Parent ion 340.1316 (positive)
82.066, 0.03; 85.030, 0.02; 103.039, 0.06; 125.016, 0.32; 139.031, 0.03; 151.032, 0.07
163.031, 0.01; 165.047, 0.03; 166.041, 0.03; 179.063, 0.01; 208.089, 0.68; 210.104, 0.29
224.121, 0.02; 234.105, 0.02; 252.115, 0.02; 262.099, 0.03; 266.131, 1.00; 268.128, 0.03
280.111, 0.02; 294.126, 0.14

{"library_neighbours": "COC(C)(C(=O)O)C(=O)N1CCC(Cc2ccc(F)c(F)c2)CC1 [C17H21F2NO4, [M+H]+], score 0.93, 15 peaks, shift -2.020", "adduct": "[M+H]+", "neutral_mass": "339.1237", "formula": "C17H22ClNO4", "fragments": "266.131 C15H21ClNO+, 208.089 C12H15ClN+, 125.016 C7H6Cl+", "smiles": "COC(C)(C(=O)O)C(=O)N1CCC(Cc2ccccc2Cl)CC1", "name": "3-{4-[(2-chlorophenyl)methyl]piperidin-1-yl}-2-methoxy-2-methyl-3-oxopropanoic acid", "instrument": "Bruker timsTOF Pro 2", "collision_energy": "40 eV", "ccs": "180.1"}
